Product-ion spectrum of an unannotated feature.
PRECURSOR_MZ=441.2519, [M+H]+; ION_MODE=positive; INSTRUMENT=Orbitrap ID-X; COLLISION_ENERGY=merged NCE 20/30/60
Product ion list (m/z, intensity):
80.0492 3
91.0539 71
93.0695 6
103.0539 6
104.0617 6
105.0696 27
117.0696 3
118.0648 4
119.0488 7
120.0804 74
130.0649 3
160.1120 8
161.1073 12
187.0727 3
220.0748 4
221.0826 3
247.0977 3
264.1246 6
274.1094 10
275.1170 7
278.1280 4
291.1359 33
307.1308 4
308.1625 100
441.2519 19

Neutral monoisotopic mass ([M+H]+): 441.2519 - 1.0073 = 440.2446 Da
We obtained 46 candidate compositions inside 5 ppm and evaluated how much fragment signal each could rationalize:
C22H29FN8O -0.5 ppm, 100%
C22H37FN4S2 +0.6 ppm, 98%
C24H32F4N2O -1.0 ppm, 98%
C25H28N8 +2.1 ppm, 97%
Rather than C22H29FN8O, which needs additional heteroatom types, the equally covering C25H28N8 is selected (+2.1 ppm, RDBE 16).
Going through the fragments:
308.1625 C16H18N7+, loss of C9H11N
291.1359 C16H15N6+, loss of C9H14N2
275.1170 C16H13N5+, loss of C9H16N3
274.1094 C16H12N5+, loss of C9H17N3
161.1073 C10H13N2+, loss of C15H16N6
160.1120 C11H14N+, loss of C14H15N7
120.0804 C8H10N+, loss of C17H19N7
105.0696 C8H9+, loss of C17H20N8
91.0539 C7H7+, loss of C18H22N8; benzyl/tropylium
Fragment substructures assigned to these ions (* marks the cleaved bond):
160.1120 *CCN(CC*)Cc1ccccc1
120.0804 *Cc1cccc(CN)c1
105.0696 *Cc1cccc(C*)c1
91.0539 *Cc1ccccc1
Record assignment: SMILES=c1c(CN)cccc1CNc1ncnc2c(N3CCN(Cc4ccccc4)CC3)ncnc12; formula=C25H28N8
